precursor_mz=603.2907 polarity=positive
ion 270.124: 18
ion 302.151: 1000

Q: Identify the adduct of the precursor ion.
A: [2M+H]+
Q: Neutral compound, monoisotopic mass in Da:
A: 301.1426
Q: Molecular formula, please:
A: C16H19N3O3
Q: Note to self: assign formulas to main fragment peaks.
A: 302.151 C16H20N3O3+
Q: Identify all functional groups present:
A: methoxy; benzene ring; pyrimidine
Q: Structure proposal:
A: COCc1nc(O)cc(N2CCc3ccc(OC)cc3C2)n1
Q: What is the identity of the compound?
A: 6-(7-methoxy-1,2,3,4-tetrahydroisoquinolin-2-yl)-2-(methoxymethyl)pyrimidin-4-ol
Q: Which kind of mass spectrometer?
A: Bruker timsTOF Pro 2
Q: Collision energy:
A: 40 eV
Q: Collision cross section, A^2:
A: 259.3
